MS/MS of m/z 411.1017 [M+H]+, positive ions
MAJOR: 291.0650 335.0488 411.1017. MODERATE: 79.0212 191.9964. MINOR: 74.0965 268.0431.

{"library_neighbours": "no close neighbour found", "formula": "C21H18N2O5S", "fragments": "335.0488 C18H11N2O3S+; 268.0431 C15H10NO2S+", "rdbe": "14", "smiles": "COCCOC(=O)C1=C(N)Oc2c(c(=O)sc3ccccc23)C1c1cccnc1", "instrument": "Orbitrap ID-X", "collision_energy": "NCE 20%"}
